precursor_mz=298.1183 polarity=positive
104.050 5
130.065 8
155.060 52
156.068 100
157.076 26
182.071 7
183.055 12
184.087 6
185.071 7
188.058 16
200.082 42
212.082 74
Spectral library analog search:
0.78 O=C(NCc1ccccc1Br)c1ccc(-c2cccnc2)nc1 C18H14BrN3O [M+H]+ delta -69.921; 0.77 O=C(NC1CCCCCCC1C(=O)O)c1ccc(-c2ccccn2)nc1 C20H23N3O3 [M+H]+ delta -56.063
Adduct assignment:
[M+H]+
Candidate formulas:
C13H19ClF3NO (+1.0 ppm), C16H15N3O3 (-1.1 ppm), C9H12FN9O2 (+4.1 ppm); 18 CHNOPSFCl formulas within 5 ppm
Which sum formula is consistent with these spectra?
C16H15N3O3
RDBE:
11
Inferred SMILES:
O=C(NCC1(C(=O)O)CC1)c1ccc(-c2ccccn2)nc1
Which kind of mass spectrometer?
Orbitrap ID-X
Energy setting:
NCE 60%
